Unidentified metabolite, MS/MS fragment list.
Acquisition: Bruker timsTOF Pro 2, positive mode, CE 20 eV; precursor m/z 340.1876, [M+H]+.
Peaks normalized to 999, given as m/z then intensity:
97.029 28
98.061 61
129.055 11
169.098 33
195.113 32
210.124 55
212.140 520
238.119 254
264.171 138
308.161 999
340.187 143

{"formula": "C16H25N3O5", "smiles": "CCC(C(=O)OC)C(=O)N1CCN(C(=O)C(=O)N2CCCC2)CC1"}
